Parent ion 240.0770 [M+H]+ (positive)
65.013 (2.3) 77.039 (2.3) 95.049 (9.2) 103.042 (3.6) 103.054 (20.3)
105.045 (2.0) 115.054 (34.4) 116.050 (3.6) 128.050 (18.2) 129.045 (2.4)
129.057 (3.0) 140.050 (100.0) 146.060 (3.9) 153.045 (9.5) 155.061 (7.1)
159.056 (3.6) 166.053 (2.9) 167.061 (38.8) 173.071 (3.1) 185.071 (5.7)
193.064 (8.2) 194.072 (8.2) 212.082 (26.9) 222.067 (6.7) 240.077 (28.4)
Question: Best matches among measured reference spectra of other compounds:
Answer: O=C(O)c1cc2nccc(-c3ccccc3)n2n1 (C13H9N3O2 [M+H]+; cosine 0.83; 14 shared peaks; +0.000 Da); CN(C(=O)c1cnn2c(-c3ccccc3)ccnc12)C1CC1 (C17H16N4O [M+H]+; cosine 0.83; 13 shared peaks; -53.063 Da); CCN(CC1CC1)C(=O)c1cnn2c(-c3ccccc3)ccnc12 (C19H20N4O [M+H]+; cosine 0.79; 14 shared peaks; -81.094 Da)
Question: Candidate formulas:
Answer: C13H9N3O2 (+1.0 ppm), C7H15Cl2N5 (-3.0 ppm), C10H10FN3O3 (-3.7 ppm), C8H10ClN7 (+4.6 ppm); 7 CHNOPSFCl formulas within 5 ppm
Question: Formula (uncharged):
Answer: C13H9N3O2
Question: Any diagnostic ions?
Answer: 77.039 = phenyl
Question: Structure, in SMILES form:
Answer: O=C(O)c1cnn2c(-c3ccccc3)ccnc12
Question: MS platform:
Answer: Orbitrap ID-X
Question: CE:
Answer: 60% (normalized)
